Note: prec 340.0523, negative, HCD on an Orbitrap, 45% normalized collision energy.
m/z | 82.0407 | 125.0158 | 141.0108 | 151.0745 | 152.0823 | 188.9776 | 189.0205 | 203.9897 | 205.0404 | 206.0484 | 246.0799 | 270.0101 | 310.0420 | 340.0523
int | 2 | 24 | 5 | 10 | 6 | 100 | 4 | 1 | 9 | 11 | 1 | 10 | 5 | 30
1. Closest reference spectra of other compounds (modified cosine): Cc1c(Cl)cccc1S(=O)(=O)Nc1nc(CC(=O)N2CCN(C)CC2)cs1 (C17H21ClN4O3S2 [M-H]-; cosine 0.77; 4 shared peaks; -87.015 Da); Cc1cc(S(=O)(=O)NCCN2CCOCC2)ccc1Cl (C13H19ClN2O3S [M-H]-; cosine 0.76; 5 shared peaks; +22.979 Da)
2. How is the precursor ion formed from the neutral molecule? [M-H]-
3. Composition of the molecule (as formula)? C14H16ClN3O3S
4. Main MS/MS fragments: 188.9776 C7H6ClO2S-; 151.0745 C7H9N3O-; 125.0158 C7H6Cl-
5. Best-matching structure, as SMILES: Clc1ccc(S(=O)(=O)Nc2ccnn2C2CCOC2)cc1C
